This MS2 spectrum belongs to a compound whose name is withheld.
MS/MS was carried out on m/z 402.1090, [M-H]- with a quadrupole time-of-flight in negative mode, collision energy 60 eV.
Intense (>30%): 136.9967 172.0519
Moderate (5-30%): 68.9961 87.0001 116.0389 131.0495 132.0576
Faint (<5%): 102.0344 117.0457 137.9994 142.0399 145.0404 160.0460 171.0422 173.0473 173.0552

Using [M-H]-, the arithmetic 402.1090 + 1.0073 gives 403.1163 Da for M.
Formula: C20H16F3N3O3, +4.7 ppm, RDBE 13 (one of 163 candidates at 10 ppm).
Candidate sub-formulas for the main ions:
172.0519 C9H6N3O-, loss of C11H9F3O2
145.0404 C8H5N2O-, loss of C12H10F3NO2
136.9967 C3F3N2O-, loss of C17H15NO2
131.0495 C9H7O-, loss of C11H8F3N3O2
68.9961 CF3-, loss of C19H15N3O3
Product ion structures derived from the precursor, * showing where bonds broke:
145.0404 *c1cccc(-c2noc(*)n2)c1
136.9967 *c1noc(C(F)(F)F)n1
131.0495 *CCC(*)c1ccc(O)cc1
68.9961 *C(F)(F)F
Structure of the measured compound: 4-(1-{3-[5-(trifluoromethyl)-1,2,4-oxadiazol-3-yl]benzoyl}pyrrolidin-2-yl)phenol, C20H16F3N3O3, c1cc(C2CCCN2C(=O)c2cccc(-c3noc(C(F)(F)F)n3)c2)ccc1O.
